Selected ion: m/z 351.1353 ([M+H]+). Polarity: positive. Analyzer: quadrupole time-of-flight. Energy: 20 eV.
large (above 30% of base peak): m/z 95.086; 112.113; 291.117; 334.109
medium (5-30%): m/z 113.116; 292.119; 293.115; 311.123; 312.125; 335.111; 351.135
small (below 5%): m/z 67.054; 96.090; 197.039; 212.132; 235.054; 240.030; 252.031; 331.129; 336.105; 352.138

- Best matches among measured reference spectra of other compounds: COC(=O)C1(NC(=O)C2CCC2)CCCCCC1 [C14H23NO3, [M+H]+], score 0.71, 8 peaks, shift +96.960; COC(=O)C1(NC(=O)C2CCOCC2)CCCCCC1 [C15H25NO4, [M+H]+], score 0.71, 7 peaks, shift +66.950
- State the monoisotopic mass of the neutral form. 350.1276
- Suggest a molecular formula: C15H21F3N2O2S
- Neutral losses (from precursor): H3N (ammonia) to 334.109
- Record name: N-[3-(aminomethyl)cyclohexyl]-4-methanesulfonyl-2-(trifluoromethyl)aniline
- Assigned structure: CS(=O)(=O)c1ccc(NC2CCCC(CN)C2)c(C(F)(F)F)c1
